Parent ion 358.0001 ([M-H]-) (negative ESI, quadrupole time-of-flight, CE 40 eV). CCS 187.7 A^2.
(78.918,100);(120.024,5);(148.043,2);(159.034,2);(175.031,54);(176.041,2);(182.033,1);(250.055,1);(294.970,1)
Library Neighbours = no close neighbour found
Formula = C16H11BrFN3O
Smiles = O=C(Nc1cnn(-c2ccccc2F)c1)c1cccc(Br)c1
